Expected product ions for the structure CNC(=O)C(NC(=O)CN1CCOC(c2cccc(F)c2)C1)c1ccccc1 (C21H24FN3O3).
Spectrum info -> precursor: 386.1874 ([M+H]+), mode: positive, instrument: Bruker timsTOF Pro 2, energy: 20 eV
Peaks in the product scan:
+++ (> 30 %)	194.0981 [C11H13FNO+], 386.1880 [C21H25FN3O3+]
++ (5–30 %)	285.1402 [C17H18FN2O+], 327.1509 [C19H20FN2O2+]
+ (≤ 5 %)	222.0928 [C12H13FNO2+], 355.1454 [C20H20FN2O3+]
